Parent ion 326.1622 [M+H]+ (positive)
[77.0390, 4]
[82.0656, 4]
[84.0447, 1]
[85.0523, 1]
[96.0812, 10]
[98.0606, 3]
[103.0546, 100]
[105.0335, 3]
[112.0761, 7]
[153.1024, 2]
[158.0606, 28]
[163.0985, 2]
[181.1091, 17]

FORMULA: C17H19N5O2
FRAGMENTS: 181.1091 C8H13N4O+; 158.0606 C10H8NO+; 112.0761 C6H10NO+; 96.0812 C6H10N+; 82.0656 C5H8N+; 77.0390 C6H5+
GROUPS: alcohol; tertiary amine; benzene ring; pyrrolidine
SMILES: OC1(Cn2ccnn2)CCN(Cc2ncc(-c3ccccc3)o2)C1
INSTRUMENT: Bruker timsTOF Pro 2
COLLISION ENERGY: 40 eV
CCS: 175.2
